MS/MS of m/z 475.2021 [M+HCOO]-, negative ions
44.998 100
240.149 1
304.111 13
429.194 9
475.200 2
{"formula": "C22H30N4O3S", "rdbe": "10", "smiles": "CC1=C(c2ccccc2)S(=O)(=O)N=C1N1CCCN(C(=O)NC2CCCCC2)CC1", "name": "N-CYCLOHEXYL-4-(4-METHYL-1,1-DIOXIDO-5-PHENYL-3-ISOTHIAZOLYL)-1,4-DIAZEPANE-1-CARBOXAMIDE", "instrument": "Orbitrap ID-X", "collision_energy": "NCE 15"}
